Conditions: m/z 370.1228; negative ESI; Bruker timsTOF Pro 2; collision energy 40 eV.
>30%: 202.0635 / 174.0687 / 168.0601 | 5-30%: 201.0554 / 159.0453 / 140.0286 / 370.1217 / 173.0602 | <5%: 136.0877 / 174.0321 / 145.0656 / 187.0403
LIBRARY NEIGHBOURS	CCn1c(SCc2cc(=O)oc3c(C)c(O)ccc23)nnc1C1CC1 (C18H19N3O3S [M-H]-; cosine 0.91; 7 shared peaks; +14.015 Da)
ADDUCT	[M-H]-
CANDIDATE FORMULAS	C11H17N9O6 (-0.3 ppm), C19H21N3O3S (-0.8 ppm), C16H25ClF3NOS (+0.9 ppm), C13H26ClN3O5S (+5.1 ppm), C9H19F6N7S (-7.0 ppm); 95 CHNOPSFCl formulas within 10 ppm
FORMULA	C19H21N3O3S
GROUPS	phenol, thioether, benzene ring
SMILES	c1(=O)cc(CSc2nnc(C3CC3)n2CC)c2cc(CC)c(O)cc2o1
NAME	4-{[(5-cyclopropyl-4-ethyl-4H-1,2,4-triazol-3-yl)sulfanyl]methyl}-6-ethyl-7-hydroxy-2H-chromen-2-one
